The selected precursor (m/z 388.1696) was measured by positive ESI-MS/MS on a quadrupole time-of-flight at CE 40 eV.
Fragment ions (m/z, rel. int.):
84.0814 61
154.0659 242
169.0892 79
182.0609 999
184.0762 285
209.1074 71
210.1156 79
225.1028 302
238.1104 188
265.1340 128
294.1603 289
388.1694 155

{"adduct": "[M+H]+", "neutral_mass": "387.1617", "precursor_ion": "C20H26N3O3S+", "diagnostic_ions": "84.0814 = tetrahydropyridinium (piperidine type)", "formula": "C20H25N3O3S", "rdbe": "10", "smiles": "CCN(C1CCN(C(=O)c2cncc(-c3ccccc3)c2)CC1)S(C)(=O)=O"}
